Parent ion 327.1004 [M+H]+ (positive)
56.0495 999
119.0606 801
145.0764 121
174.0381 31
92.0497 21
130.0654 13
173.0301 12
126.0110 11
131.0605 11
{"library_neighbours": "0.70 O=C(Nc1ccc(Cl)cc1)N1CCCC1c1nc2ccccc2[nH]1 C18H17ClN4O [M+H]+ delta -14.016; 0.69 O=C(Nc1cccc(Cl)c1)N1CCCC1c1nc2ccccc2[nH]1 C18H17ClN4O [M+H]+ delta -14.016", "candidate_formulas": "C17H15ClN4O (-1.0 ppm), C14H24ClFOS2 (-3.0 ppm), C14H21ClF2O2S (+3.8 ppm), C20H13F3O (+3.9 ppm); 35 CHNOPSFCl formulas within 5 ppm", "formula": "C17H15ClN4O", "fragments": "145.0764 C9H9N2+, 119.0606 C7H7N2+, 56.0495 C3H6N+", "groups": "urea, benzene ring, imidazole, aryl chloride", "smiles": "O=C(Nc1cccc(Cl)c1)N1CC(n2cnc3ccccc32)C1", "instrument": "Orbitrap ID-X", "collision_energy": "60% (normalized)"}
